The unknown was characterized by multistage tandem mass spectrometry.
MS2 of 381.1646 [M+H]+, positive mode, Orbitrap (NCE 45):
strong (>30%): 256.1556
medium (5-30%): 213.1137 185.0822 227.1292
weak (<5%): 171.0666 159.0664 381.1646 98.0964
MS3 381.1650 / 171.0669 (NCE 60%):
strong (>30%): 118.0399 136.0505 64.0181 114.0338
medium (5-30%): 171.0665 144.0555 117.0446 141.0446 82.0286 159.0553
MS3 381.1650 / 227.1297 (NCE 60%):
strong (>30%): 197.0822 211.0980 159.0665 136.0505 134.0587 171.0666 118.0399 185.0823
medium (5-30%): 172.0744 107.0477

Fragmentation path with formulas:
C17H20F3N6O+, minus C8H13F3N2O gives C9H7N4+
C17H20F3N6O+, minus C4H5F3N2O gives C13H15N4+
- Candidate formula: C17H19F3N6O
- In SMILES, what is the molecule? CCC1CN(C(=O)NCC(F)(F)F)CC1c1cnc2cnc3[nH]ccc3n12
- Compound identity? Upadacitinib
